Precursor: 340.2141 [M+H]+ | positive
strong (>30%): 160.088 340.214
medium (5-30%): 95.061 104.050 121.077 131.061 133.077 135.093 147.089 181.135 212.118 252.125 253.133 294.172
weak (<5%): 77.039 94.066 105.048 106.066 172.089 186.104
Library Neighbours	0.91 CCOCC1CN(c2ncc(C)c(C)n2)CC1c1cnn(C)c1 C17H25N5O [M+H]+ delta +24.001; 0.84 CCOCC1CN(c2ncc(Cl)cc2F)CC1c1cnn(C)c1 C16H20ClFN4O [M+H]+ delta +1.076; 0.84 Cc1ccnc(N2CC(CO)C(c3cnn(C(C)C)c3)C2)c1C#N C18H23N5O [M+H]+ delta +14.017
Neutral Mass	339.2059
Formula	C19H25N5O
Smiles	CCOCC1CN(c2nc(C)cc(C)c2C#N)CC1c1cnn(C)c1
Instrument	Bruker timsTOF Pro 2
Collision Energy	20/40/60 eV combined
Ccs	189.1
